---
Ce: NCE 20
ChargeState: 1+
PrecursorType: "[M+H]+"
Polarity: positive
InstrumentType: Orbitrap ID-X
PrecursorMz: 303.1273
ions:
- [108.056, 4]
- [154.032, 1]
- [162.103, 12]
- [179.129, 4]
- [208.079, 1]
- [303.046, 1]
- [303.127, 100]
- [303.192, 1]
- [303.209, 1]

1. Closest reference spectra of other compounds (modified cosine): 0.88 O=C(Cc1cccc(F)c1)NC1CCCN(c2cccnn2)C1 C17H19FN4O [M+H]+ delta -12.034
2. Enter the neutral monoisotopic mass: 302.1201
3. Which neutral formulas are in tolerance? C11H23FO6S (+0.3 ppm), C15H18N4OS (-0.4 ppm), C12H16F2N4O3 (+3.2 ppm); 21 CHNOPSFCl formulas within 5 ppm
4. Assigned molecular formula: C15H18N4OS
5. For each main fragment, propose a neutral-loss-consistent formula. 179.129 C9H15N4+, 162.103 C9H12N3+, 108.056 C5H6N3+
6. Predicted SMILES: O=C(Cc1ccsc1)NCC1CCCN1c1ncccn1
